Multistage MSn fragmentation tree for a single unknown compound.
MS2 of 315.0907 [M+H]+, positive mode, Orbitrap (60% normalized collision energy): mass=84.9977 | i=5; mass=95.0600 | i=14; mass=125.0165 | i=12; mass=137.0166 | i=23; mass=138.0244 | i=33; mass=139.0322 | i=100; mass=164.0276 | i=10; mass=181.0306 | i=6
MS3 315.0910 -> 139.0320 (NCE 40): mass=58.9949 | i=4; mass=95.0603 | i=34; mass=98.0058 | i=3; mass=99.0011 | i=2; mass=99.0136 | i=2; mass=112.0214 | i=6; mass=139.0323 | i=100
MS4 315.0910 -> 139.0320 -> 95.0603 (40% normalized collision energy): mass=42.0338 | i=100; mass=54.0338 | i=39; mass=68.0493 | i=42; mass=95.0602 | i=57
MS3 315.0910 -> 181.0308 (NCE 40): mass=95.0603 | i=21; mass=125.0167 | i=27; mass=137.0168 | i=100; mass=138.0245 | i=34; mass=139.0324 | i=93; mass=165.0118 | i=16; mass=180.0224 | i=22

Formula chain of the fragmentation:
C15H15N4O2S+ -(C9H8N2O2)-> C6H7N2S+ -(CS)-> C5H7N2+
Empirical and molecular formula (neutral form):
C15H14N4O2S
Structure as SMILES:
N(N=Cc1cccc(OC)c1)C(=O)c1c(C)nc2sccn12
